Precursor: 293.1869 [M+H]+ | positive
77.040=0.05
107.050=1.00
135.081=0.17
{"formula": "C16H24N2O3", "rdbe": "6", "groups": "carboxylic acid, tertiary amine, benzene ring", "name": "2-{4-[(4-ethoxyphenyl)methyl]-1,4-diazepan-1-yl}acetic acid", "smiles": "CCOc1ccc(CN2CCCN(CC(=O)O)CC2)cc1", "instrument": "Bruker timsTOF Pro 2", "collision_energy": "40 eV", "ccs": "170.4"}
